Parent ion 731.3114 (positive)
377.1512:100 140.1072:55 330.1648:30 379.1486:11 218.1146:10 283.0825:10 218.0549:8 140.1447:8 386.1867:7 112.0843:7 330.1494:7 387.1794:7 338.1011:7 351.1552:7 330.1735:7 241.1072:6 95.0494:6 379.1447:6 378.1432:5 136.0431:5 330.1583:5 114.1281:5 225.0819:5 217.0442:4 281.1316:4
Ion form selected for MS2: [2M+Na]+
Q: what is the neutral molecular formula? C17H26N2O4S
Formula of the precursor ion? C34H52N4NaO8S2+
Fragment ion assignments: 136.0431 C4H10NO2S+; 95.0494 C6H7O+
Connectivity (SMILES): COC1(CC(=O)Nc2ccc(S(=O)(=O)N(C)C(C)C)cc2)CCC1
Annotated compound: 2-(1-methoxycyclobutyl)-N-{4-[methyl(propan-2-yl)sulfamoyl]phenyl}acetamide
MS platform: Bruker timsTOF Pro 2
Collision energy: 60 eV
Collision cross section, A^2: 271.7
